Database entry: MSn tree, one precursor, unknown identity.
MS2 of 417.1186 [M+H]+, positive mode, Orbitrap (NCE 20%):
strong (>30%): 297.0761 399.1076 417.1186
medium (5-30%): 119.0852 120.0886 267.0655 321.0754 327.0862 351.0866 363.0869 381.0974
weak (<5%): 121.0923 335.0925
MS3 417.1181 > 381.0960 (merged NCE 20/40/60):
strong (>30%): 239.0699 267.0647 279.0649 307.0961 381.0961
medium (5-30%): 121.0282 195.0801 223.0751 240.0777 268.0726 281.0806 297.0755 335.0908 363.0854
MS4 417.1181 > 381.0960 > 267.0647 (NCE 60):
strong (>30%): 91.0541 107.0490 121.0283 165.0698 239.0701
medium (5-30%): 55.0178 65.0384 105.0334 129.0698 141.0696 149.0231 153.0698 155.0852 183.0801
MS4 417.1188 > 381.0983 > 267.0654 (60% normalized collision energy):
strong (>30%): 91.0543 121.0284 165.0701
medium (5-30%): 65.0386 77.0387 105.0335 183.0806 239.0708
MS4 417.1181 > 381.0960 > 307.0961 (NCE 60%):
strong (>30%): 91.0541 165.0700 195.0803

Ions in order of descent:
C21H21O9+ -(H4O2)-> C21H17O7+ -(C5H6O3)-> C16H11O4+
C21H21O9+ -(H4O2)-> C21H17O7+ -(C5H6O3)-> C16H11O4+
- what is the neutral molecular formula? C21H20O9
- Natural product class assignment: Shikimates and Phenylpropanoids; Isoflavonoids
- What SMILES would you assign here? O=c1c(-c2ccc(O)cc2)coc2c(C3OC(CO)C(O)C(O)C3O)c(O)ccc12
- Which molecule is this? Puerarin
- Source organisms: Pueraria montana, Pueraria tuberosa and others
